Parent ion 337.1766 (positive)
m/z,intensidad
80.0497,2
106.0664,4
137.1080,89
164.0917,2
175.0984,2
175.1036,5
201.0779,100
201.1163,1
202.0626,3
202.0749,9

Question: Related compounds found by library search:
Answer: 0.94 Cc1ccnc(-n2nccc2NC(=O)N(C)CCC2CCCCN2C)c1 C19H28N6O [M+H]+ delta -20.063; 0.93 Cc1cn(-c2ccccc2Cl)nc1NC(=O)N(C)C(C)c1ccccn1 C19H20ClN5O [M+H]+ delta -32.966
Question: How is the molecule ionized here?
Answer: [M+H]+
Question: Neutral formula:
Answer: C18H20N6O
Question: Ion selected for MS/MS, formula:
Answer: C18H21N6O+
Question: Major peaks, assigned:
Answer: 201.0779 C10H9N4O+; 137.1080 C8H13N2+; 106.0664 C7H8N+
Question: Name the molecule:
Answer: 1-methyl-1-[1-(pyridin-2-yl)ethyl]-3-{1-[(pyridin-2-yl)methyl]-1H-pyrazol-3-yl}urea
Question: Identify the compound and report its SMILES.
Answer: CC(c1ccccn1)N(C)C(=O)Nc1ccn(Cc2ccccn2)n1
Question: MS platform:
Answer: Bruker timsTOF Pro 2
Question: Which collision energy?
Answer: 20 eV
Question: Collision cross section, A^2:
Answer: 251.0
